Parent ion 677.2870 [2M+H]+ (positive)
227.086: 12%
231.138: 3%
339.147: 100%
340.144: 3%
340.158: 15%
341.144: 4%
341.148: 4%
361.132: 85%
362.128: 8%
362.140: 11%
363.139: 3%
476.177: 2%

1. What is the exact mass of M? 338.1413
2. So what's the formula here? C15H22N4O3S
3. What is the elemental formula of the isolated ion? C30H45N8O6S2+
4. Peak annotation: 339.147 C15H23N4O3S+
5. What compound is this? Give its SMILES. CCCc1nc(CNc2ccc(C)c(S(=O)(=O)N(C)C)c2)no1
6. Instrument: Bruker timsTOF Pro 2
7. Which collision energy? 20 eV
